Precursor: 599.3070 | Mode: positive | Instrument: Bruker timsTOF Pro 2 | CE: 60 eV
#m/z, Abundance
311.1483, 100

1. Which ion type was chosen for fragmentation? [2M+Na]+
2. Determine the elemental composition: C15H20N4O2
3. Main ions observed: 311.1483 C15H20N4NaO2+
